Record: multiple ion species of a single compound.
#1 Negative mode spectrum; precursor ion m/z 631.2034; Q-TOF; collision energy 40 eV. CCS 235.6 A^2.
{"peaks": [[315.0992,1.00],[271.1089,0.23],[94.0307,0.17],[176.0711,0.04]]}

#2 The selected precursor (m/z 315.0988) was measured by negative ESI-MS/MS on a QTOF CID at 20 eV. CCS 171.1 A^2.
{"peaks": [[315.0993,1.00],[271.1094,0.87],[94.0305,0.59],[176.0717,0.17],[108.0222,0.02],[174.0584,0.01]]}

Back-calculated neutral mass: 316.1053 from 631.2034 as [2M-H]-, 316.1061 from 315.0988 as [M-H]-.
{"formula": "C16H16N2O5", "fragments": "from the [M-H]- precursor, 271.1094 C15H15N2O3-; 176.0717 C10H10NO2-; 94.0305 C5H4NO-", "smiles": "O=C(O)C1CCCN1C(=O)c1ccc(Cn2ccccc2=O)o1"}
